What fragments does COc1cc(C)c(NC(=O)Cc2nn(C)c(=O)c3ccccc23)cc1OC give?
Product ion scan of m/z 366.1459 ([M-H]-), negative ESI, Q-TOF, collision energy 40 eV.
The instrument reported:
- picco 102.0344 int. 100 "C7H4N-"
- picco 173.0721 int. 56 "C10H9N2O-"
- picco 158.0486 int. 54 "C9H6N2O-"
- picco 184.0271 int. 15 "C10H4N2O2-"
- picco 199.0502 int. 14 "C11H7N2O2-"
- picco 178.0539 int. 11
- picco 146.0627 int. 10
- picco 107.0373 int. 8
- picco 166.0995 int. 6
- picco 163.1065 int. 4
- picco 145.0773 int. 4 "C9H9N2-"
- picco 123.0931 int. 4
- picco 319.1160 int. 3
- picco 136.0406 int. 3
